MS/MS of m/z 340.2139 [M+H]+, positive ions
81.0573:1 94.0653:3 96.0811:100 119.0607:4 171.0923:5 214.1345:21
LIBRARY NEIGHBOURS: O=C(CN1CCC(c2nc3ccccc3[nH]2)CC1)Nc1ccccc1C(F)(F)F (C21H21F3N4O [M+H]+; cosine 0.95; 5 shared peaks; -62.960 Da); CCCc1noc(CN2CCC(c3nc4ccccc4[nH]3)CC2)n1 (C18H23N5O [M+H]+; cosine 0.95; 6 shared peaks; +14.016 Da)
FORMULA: C19H25N5O
PRECURSOR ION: C19H26N5O+
FRAGMENTS: 214.1345 C13H16N3+, 171.0923 C11H11N2+, 119.0607 C7H7N2+, 96.0811 C6H10N+
SMILES: CCCCc1noc(CN2CCC(c3nc4ccccc4[nH]3)CC2)n1
INSTRUMENT: Bruker timsTOF Pro 2
COLLISION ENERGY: 40 eV
CCS: 183.3
